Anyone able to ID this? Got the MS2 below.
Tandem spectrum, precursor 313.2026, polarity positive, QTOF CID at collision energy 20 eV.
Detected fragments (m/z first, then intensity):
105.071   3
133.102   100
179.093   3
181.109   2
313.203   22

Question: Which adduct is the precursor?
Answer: [M+H]+
Question: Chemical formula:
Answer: C18H24N4O
Question: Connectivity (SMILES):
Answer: N1(Cc2ccc(C(C)C)cc2)CCN(C(=O)c2cn[nH]c2)CC1
